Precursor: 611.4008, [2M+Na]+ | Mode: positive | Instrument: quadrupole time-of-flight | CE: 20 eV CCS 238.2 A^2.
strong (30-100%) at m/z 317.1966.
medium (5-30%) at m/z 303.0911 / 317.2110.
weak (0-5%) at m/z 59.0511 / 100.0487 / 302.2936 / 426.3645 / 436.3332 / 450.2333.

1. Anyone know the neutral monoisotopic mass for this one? 294.2056
2. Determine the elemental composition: C15H26N4O2
3. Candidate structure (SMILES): CCn1c(C2CCN(C(=O)CCC(C)C)CC2)n[nH]c1=O
